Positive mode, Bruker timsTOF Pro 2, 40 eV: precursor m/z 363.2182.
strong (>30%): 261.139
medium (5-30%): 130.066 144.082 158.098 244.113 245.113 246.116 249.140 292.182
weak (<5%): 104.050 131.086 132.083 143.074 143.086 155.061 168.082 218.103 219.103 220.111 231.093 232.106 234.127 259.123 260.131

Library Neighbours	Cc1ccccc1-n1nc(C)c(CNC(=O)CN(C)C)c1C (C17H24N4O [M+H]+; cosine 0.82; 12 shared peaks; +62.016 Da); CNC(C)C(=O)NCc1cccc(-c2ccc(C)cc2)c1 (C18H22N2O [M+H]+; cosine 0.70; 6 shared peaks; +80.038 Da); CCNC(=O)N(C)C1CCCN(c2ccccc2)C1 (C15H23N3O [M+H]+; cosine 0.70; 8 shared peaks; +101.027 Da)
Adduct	[M+H]+
Candidate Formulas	C22H26N4O (+0.7 ppm), C14H30F4N4S (-5.0 ppm), C16H28F2N4O3 (-5.6 ppm), C22H31FOS (+8.2 ppm); 38 CHNOPSFCl formulas within 10 ppm
Formula	C22H26N4O
Name	1-{[3-(3,4-dimethylphenyl)-1-phenyl-1H-pyrazol-4-yl]methyl}-3-ethyl-1-methylurea
Smiles	CCNC(=O)N(C)Cc1cn(-c2ccccc2)nc1-c1ccc(C)c(C)c1
